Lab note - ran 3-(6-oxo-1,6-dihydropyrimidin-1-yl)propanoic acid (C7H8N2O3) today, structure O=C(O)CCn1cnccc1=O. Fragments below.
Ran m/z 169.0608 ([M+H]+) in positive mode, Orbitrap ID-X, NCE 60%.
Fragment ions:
abundant | 70.0284
less abundant | 42.0337 43.0177 [C2H3O+] 73.0280 [C3H5O2+] 97.0393 [C4H5N2O+]
low abundance | 45.0333 [C2H5O+] 55.0176 [C3H3O+] 69.0443 [C3H5N2+] 100.9988
